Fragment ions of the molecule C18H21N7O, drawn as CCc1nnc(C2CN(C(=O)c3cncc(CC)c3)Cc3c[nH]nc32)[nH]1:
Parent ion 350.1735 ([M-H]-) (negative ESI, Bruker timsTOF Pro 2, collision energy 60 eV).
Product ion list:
78.0336:9 91.0277:19 105.0450:100 106.0399:10 119.0482:10 121.0496:14 188.0958:43
